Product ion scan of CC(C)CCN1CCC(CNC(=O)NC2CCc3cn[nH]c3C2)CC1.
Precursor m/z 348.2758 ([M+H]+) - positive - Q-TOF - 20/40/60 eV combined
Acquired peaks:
mass  RelativeIntensity (%)
94.0655  2
98.0969  13
121.0765  13
141.1027  5
168.1755  47
185.2017  2
211.1812  99
348.2771  100
